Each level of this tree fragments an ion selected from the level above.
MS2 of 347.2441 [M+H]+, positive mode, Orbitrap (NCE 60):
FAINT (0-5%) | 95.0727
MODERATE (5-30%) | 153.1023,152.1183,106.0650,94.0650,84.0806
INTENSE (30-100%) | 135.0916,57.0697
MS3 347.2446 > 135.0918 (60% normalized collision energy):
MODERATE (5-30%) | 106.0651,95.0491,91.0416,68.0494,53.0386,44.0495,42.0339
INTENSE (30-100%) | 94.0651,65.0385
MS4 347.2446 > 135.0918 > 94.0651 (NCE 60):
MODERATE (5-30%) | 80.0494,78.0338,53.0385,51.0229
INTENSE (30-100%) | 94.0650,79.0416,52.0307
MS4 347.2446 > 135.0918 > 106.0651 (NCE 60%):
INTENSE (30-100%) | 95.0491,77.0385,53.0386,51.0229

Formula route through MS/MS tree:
C19H31N4O2+ -(C11H20N2O2)-> C8H11N2+ -(C2H3N)-> C6H8N+
C19H31N4O2+ -(C11H20N2O2)-> C8H11N2+ -(CH3N)-> C7H8N+
Formula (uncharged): C19H30N4O2. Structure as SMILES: CN(C)c1cccc(CNC(=O)C2CCCN(C(=O)C(C)(C)C)C2)n1.
